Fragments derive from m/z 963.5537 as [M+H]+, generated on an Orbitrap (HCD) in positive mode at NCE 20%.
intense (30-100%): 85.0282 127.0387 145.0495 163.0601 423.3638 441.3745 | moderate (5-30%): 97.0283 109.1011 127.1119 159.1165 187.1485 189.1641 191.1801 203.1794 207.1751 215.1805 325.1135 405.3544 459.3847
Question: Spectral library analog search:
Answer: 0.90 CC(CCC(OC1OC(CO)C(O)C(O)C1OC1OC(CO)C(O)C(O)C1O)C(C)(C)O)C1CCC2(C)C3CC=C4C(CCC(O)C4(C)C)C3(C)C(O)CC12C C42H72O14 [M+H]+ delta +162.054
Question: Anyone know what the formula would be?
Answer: C48H82O19
Question: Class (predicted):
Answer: Lipids and lipid-like molecules > Steroids and steroid derivatives > Steroidal glycosides
Question: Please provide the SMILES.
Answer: CC(CCC(OC1OC(COC2OC(CO)C(O)C(O)C2O)C(O)C(O)C1O)C(C)(C)O)C1CCC2(C)C3CC=C4C(CCC(OC5OC(CO)C(O)C(O)C5O)C4(C)C)C3(C)C(O)CC12C
Question: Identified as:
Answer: Mogroside III
